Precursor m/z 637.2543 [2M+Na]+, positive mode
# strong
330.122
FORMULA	C18H17N3O2
INSTRUMENT	Bruker timsTOF Pro 2
COLLISION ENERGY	20/40/60 eV combined
CCS	245.4
